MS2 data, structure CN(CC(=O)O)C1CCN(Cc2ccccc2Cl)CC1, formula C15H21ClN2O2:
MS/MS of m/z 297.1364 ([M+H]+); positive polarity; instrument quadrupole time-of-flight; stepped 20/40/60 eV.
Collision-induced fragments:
89.0392 <6> "C7H5+", 99.0001 <3>, 125.0160 <100> "C7H6Cl+", 208.0899 <70> "C12H15ClN+", 297.1372 <11> "C15H22ClN2O2+"
Ion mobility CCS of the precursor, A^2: 161.4
